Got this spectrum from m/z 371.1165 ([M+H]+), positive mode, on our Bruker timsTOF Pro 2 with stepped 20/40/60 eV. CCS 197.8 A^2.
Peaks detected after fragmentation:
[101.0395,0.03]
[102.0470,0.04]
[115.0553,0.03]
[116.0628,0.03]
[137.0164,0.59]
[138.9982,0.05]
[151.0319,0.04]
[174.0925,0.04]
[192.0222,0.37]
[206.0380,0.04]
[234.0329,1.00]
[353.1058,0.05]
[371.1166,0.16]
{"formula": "C20H19ClN2O3", "rdbe": "12", "groups": "amide, methoxy, benzene ring, aryl chloride", "smiles": "COCc1ccc(NC(=O)CCc2ncc(-c3ccccc3Cl)o2)cc1", "name": "3-[5-(2-chlorophenyl)-1,3-oxazol-2-yl]-N-[4-(methoxymethyl)phenyl]propanamide"}
